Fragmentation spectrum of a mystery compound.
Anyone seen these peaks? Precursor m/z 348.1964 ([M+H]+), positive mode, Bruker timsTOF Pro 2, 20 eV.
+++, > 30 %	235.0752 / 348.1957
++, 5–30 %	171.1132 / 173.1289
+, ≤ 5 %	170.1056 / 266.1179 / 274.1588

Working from [M+H]+: M = 348.1964 - 1.0073 = 347.1891 Da.
Elemental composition C15H29N3O4S (+3.6 ppm, RDBE 3), picked from 33 formulas within 10 ppm.
Subformula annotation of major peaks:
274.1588 C12H24N3O2S+, loss of C3H6O2 (methyl acetate or propionic acid)
235.0752 C8H15N2O4S+, loss of C7H15N
173.1289 C8H17N2O2+, loss of C7H13NO2S
171.1132 C8H15N2O2+, loss of C7H15NO2S
Confirmed: COC(=O)CCN1CCN(S(=O)(=O)N(C)C2CCCCC2)CC1 (C15H29N3O4S).
